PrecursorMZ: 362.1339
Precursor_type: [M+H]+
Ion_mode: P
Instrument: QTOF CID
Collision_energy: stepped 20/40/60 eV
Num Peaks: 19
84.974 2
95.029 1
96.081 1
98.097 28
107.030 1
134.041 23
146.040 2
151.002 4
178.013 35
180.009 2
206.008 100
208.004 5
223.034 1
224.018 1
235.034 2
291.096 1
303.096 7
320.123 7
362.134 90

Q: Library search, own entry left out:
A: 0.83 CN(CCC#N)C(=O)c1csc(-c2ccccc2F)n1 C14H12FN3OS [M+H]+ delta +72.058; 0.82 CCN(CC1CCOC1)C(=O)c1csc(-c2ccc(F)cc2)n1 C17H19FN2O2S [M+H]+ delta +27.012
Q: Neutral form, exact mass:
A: 361.1260
Q: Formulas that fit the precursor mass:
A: C18H20FN3O2S (+1.7 ppm), C17H19F4NO3 (-9.6 ppm), C12H25FNO8P (-9.9 ppm); 88 CHNOPSFCl formulas within 10 ppm
Q: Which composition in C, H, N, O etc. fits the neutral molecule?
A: C18H20FN3O2S
Q: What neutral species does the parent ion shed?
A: C2H2O (ketene) to 320.123
Q: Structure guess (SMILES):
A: c1(-c2nc(C(=O)N3CCC(CNC(C)=O)CC3)cs2)ccc(F)cc1
